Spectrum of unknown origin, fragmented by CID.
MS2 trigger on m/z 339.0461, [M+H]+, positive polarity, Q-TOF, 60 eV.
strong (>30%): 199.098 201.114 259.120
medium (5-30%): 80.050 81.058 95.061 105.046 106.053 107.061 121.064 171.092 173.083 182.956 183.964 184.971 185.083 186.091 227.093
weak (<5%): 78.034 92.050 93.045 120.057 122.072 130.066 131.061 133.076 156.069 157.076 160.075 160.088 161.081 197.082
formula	C13H15BrN4O2
smiles	COC(=O)C1CCc2nnc(-c3cc(Br)cn3C)n2C1
